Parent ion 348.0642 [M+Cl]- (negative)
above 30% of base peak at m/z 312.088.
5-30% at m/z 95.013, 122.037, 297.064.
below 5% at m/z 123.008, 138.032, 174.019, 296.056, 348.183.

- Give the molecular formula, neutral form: C17H15NO5
- What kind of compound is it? Isocoumarans
- Groups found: lactone, amide, methoxy, benzene ring
- Suggested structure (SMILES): c1c(OC)cc(OC)cc1C(=O)Nc1ccc2c(c1)COC2=O
- Instrument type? Orbitrap ID-X
- Which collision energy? merged NCE 15/20/60
